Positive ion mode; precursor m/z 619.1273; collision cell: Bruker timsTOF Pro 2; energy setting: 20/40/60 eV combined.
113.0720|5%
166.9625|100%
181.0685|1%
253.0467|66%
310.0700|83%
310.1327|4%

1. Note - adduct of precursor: [2M+H]+
2. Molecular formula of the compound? C13H15N3O2S2
3. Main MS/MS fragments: 166.9625 C7H3OS2+; 113.0720 C5H9N2O+
4. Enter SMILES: CNC(=O)N1CCN(C(=O)c2cc3sccc3s2)CC1
